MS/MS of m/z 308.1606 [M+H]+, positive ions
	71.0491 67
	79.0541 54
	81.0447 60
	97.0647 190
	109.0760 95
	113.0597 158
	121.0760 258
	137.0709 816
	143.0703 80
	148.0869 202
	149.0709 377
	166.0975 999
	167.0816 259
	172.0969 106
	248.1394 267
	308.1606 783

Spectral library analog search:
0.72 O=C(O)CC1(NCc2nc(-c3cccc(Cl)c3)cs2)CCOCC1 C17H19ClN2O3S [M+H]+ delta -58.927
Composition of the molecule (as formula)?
C15H21N3O4
Which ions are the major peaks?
166.0975 C8H12N3O+; 149.0709 C8H9N2O+; 137.0709 C7H9N2O+
Identify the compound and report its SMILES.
O=C(O)CC1(NC(=O)C2CCc3cncn3C2)CCCOC1
Instrument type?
Orbitrap ID-X
Collision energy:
NCE 45
